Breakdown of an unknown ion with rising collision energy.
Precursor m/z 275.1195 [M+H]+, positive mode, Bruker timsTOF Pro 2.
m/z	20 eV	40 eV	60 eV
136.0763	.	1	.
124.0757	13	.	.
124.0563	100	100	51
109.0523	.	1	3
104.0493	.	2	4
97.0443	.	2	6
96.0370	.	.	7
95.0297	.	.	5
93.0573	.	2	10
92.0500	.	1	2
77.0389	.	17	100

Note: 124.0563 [C7H7FN+] is the top peak at low CE, replaced by 77.0389 [C6H5+] once the energy is high.
Major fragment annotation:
124.0757 C7H10NO+, 124.0563 C7H7FN+, 77.0389 C6H5+
Which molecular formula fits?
C15H15FN2O2
Annotation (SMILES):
COc1ccc(NC(=O)CNc2ccccc2F)cc1
